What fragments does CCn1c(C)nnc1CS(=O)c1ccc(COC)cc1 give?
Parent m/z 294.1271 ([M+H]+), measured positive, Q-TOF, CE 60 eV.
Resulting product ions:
Abundant	97.064 / 124.088 [C6H10N3+]
Less abundant	98.071 [C4H8N3+]
Low abundance	110.072 [C5H8N3+]
